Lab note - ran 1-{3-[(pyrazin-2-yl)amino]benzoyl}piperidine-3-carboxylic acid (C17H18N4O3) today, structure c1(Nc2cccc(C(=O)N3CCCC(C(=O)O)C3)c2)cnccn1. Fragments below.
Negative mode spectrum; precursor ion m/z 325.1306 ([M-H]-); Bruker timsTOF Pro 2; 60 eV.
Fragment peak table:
{94.040 <100%> 141.045 <6%> 143.060 <3%> 145.041 <2%> 168.057 <14%> 169.064 <28%> 170.073 <12%> 198.069 <3%> 223.065 <4%> 225.078 <46%> 239.091 <2%>}
